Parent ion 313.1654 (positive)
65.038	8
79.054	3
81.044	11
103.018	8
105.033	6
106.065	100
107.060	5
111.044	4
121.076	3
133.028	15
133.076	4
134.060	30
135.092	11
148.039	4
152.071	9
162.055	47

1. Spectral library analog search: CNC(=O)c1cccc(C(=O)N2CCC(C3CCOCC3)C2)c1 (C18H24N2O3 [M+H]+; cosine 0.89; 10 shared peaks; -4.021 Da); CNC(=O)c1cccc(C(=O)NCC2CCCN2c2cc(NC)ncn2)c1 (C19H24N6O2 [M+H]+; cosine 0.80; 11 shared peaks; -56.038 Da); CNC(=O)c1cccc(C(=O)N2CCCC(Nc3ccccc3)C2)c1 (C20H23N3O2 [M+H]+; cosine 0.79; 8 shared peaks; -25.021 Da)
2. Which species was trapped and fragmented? [M+H]+
3. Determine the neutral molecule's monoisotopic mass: 312.1586
4. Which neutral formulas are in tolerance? C14H24ClF3N2 (+0.4 ppm), C17H20N4O2 (-1.6 ppm), C8H22FN8O2P (-2.0 ppm), C11H26Cl2N6 (-4.7 ppm), C10H25FN6S2 (+4.8 ppm); 17 CHNOPSFCl formulas within 5 ppm
5. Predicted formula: C17H20N4O2
6. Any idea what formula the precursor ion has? C17H21N4O2+
7. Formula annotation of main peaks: 162.055 C9H8NO2+, 134.060 C8H8NO+, 106.065 C7H8N+
8. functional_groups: amide; benzene ring; piperidine; pyrazole
9. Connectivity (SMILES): CNC(=O)c1cccc(C(=O)N2CCCCC2c2ccn[nH]2)c1
10. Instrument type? Orbitrap ID-X
11. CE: NCE 60
